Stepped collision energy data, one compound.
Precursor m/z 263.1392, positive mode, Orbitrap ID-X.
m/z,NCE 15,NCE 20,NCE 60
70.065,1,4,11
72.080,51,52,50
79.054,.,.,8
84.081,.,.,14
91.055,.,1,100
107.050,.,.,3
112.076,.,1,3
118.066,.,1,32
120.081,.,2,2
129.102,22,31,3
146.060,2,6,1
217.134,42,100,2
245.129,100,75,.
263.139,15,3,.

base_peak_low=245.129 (C14H17N2O2+); base_peak_high=91.055 (C7H7+)
adduct: [M+H]+
fragments: 245.129 C14H17N2O2+, 217.134 C13H17N2O+, 129.102 C6H13N2O+, 118.066 C8H8N+, 91.055 C7H7+, 84.081 C5H10N+, 72.080 C4H10N+, 70.065 C4H8N+
formula: C14H18N2O3
smiles: O=C(NCC(=O)N1CCCC1)C(O)c1ccccc1
